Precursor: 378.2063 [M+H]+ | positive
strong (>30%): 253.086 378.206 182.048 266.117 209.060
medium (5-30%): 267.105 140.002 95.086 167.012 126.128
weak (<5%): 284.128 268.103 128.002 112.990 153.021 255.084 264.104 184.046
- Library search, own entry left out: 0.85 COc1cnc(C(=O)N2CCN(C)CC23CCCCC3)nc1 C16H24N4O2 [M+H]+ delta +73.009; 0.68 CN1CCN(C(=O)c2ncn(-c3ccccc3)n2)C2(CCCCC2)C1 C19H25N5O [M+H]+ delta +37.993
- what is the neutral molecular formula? C19H28ClN5O
- Top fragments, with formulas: 266.117 C12H17ClN5+, 253.086 C11H14ClN4O+, 209.060 C9H10ClN4+, 182.048 C8H9ClN3+, 140.002 C5H3ClN3+
- Does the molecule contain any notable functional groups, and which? amide, tertiary amine, piperazine, pyrrolidine, pyrimidine, aryl chloride
- In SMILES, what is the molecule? CN1CCN(C(=O)c2nc(N3CCCC3)ncc2Cl)C2(CCCCC2)C1
- Instrument: Bruker timsTOF Pro 2
- Which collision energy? stepped 20/40/60 eV
- CCS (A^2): 192.4
